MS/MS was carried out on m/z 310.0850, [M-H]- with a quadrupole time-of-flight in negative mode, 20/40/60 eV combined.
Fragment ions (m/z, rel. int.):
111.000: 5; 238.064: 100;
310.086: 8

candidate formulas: C15H18ClNO4 (-0.5 ppm), C9H19ClN5O3P (+2.8 ppm), C6H17ClF3N7S (+5.1 ppm), C11H14ClN7O2 (+8.1 ppm); 48 CHNOPSFCl formulas within 10 ppm
formula: C15H18ClNO4
fragments: 238.064 C12H13ClNO2-; 111.000 C6H4Cl-
name: 3-[1-(3-chlorophenyl)-N-(oxan-4-yl)formamido]propanoic acid
smiles: O=C(O)CCN(C(=O)c1cccc(Cl)c1)C1CCOCC1
